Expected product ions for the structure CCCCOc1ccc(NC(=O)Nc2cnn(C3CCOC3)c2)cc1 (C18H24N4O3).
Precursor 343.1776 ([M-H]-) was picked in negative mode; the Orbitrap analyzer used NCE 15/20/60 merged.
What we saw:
30-100%: 107.037; 108.019 [C4H2N3O-]; 164.107
5-30%: 152.082 [C7H10N3O-]; 178.061 [C8H8N3O2-]; 343.175 [C18H23N4O3-]
0-5%: 81.032 [C3H3N3-]; 196.071
